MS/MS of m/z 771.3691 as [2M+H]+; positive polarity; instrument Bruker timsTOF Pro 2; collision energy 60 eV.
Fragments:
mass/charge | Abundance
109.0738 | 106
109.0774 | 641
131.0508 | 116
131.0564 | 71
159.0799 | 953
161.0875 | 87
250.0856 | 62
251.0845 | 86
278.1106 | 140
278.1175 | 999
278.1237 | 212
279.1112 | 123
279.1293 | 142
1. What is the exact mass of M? 385.1790
2. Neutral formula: C24H23N3O2
3. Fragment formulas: 278.1175 C18H16NO2+; 159.0799 C11H11O+; 109.0774 C6H9N2+
4. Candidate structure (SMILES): C1(c2ccc(C(=O)Nc3ccccc3C(=O)NCc3cccnc3)cc2)CCC1
5. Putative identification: 4-cyclobutyl-N-(2-{[(pyridin-3-yl)methyl]carbamoyl}phenyl)benzamide
